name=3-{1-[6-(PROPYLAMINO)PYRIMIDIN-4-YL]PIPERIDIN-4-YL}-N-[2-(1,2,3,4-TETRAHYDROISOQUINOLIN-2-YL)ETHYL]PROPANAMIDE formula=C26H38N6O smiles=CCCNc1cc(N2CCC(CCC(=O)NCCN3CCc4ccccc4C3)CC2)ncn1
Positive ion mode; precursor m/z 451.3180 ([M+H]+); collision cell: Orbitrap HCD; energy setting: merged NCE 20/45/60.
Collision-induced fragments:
[105.0698,4] C8H9+; [134.0963,3] C9H12N+; [153.1133,9] C7H13N4+; [160.1120,11] C11H14N+; [165.1134,17] C8H13N4+; [166.1225,16] C10H16NO+; [231.1607,3] C13H19N4+; [257.1760,20] C15H21N4+; [274.2029,3] C15H24N5+; [275.1868,11] C15H23N4O+; [318.2289,79] C17H28N5O+; [451.3176,100] C26H39N6O+
